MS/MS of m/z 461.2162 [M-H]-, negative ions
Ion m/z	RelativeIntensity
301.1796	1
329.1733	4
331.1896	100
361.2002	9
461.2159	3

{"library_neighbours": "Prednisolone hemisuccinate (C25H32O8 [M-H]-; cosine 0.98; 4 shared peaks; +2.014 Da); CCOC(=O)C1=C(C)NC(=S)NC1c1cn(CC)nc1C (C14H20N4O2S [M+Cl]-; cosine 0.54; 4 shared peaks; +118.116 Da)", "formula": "C25H34O8", "fragments": "361.2002 C21H29O5-, 331.1896 C20H27O4-, 329.1733 C20H25O4-", "class": "Steroids and steroid derivatives / Pregnane steroids", "smiles": "CC12CCC(=O)C=C1CCC1C2C(O)CC2(C)C1CCC2(O)C(=O)COC(=O)CCC(=O)O", "name": "hydrocortisone hemisuccinate", "instrument": "Orbitrap ID-X", "collision_energy": "15% (normalized)"}
